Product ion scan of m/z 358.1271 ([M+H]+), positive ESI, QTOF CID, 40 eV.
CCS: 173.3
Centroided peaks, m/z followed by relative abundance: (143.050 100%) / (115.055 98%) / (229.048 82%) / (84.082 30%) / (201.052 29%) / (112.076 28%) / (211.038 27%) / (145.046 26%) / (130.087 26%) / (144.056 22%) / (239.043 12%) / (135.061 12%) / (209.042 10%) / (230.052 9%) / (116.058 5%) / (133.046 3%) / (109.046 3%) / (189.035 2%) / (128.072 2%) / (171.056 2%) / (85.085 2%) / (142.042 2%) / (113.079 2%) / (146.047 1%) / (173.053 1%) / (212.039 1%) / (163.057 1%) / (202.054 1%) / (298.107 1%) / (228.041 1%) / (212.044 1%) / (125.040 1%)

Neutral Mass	357.1188
Precursor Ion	C17H19F3NO4+
Fragments	229.048 C11H8F3O2+; 211.038 C11H6F3O+; 201.052 C10H8F3O+; 145.046 C7H7F2O+; 130.087 C6H12NO2+; 115.055 C9H7+; 112.076 C6H10NO+; 84.082 C5H10N+
Diagnostic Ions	84.082 = tetrahydropyridinium (piperidine type)
Formula	C17H18F3NO4
Rdbe	8
Groups	carboxylic acid; amide; benzene ring; piperidine; trifluoromethyl
Smiles	O=C(O)C1CCCN(C(=O)C2CC2c2ccccc2OC(F)(F)F)C1
Name	1-{2-[2-(trifluoromethoxy)phenyl]cyclopropanecarbonyl}piperidine-3-carboxylic acid
